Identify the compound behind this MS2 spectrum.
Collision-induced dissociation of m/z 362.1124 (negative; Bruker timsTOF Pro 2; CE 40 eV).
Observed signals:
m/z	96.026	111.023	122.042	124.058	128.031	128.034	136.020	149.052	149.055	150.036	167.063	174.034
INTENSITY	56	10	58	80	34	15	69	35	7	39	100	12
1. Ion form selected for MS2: [M-H]-
2. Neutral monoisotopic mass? 363.1195
3. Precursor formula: C18H15F3N3O2-
4. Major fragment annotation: 150.036 C8H5FNO-, 149.052 C8H6FN2-, 136.020 C7H3FNO-, 128.031 C6H4F2N-, 96.026 C5H3FN-
5. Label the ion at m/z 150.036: C8H5FNO-
6. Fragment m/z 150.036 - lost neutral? C10H10F2N2O
7. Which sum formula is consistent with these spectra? C18H16F3N3O2
8. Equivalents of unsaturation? 11
9. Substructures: amide; lactam; benzene ring; pyridine; aryl fluoride
10. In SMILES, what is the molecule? n1cc(F)cc(CCC(=O)NC2CC(=O)N(c3c(F)cccc3F)C2)c1
